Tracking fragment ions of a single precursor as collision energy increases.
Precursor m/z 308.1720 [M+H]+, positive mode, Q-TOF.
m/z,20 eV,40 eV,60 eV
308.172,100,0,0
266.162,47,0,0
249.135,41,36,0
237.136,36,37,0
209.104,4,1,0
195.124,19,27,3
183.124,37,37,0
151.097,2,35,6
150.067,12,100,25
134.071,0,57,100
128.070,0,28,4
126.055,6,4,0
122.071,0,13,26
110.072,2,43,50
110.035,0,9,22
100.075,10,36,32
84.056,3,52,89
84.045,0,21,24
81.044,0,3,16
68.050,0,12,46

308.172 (C14H22N5O3+) is most intense at low collision energy but is overtaken by 134.071 (C7H8N3+) at high collision energy.
formula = C14H21N5O3
smiles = COC1CC(c2nc(C)n[nH]2)N(C(=O)C2CN(C(C)=O)C2)C1
name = 1-{3-[(2S,4R)-4-methoxy-2-(3-methyl-1H-1,2,4-triazol-5-yl)pyrrolidine-1-carbonyl]azetidin-1-yl}ethan-1-one
